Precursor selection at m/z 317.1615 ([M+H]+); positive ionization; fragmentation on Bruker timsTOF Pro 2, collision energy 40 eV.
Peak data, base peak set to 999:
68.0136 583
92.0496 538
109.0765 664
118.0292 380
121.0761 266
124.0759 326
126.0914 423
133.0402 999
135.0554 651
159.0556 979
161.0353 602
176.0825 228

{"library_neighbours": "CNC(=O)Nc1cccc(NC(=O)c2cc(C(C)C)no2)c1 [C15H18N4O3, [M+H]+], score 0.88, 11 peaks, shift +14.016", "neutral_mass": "316.1535", "formula": "C16H20N4O3", "fragments": "159.0556 C9H7N2O+; 133.0402 C7H5N2O+; 109.0765 C6H9N2+", "rdbe": "9", "smiles": "CCC(C)c1cc(C(=O)Nc2cccc(NC(=O)NC)c2)on1"}
